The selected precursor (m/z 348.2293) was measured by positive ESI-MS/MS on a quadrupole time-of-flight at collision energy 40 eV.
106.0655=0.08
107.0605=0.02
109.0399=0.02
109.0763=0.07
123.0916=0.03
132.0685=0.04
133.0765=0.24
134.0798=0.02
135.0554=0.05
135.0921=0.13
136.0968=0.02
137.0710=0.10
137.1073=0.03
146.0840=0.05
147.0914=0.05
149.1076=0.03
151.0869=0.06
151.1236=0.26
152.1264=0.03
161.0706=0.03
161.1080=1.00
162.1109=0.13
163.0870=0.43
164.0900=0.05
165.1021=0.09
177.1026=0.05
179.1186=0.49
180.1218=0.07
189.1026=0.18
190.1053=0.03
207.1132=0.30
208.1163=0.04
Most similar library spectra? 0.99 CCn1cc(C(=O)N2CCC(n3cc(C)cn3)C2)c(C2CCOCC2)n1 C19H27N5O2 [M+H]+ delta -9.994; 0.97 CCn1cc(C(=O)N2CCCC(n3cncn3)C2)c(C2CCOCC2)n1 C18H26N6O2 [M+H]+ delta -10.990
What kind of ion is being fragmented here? [M+H]+
Chemical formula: C19H29N3O3
Composition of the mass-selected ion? C19H30N3O3+
For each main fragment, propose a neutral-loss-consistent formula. 179.1186 C10H15N2O+, 163.0870 C9H11N2O+, 161.1080 C10H13N2+
Identify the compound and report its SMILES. O(C)C1C2CCCC2C1NC(=O)c1cn(CC)nc1C1CCOCC1
